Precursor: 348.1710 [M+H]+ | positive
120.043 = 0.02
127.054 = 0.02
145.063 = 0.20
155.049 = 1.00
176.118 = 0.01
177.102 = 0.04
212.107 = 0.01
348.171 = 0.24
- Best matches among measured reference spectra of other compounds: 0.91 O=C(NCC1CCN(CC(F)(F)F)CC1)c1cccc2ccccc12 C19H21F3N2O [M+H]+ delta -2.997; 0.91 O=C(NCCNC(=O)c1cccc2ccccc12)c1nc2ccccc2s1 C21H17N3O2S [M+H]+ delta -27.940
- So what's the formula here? C21H21N3O2
- rdbe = 13
- Identify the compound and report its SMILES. Cc1ccc(C(=O)NCCCNC(=O)c2cccc3ccccc23)cn1
- Instrument: Orbitrap ID-X
- Which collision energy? NCE 20/30/60 merged
